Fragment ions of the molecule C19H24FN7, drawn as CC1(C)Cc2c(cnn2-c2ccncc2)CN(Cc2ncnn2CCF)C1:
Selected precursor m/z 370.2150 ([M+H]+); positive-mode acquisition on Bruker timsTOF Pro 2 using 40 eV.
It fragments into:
145.076; I=28 C9H9N2+ / 157.067; I=22 / 172.088; I=235 C10H10N3+ / 184.087; I=81 C11H10N3+ / 197.094; I=38 / 212.119; I=999 C13H14N3+ / 214.133; I=43 C13H16N3+ / 226.134; I=94 C14H16N3+ / 238.133; I=21 C15H16N3+ / 241.144; I=41 C14H17N4+ / 255.161; I=509 C15H19N4+ / 370.214; I=109 C19H25FN7+
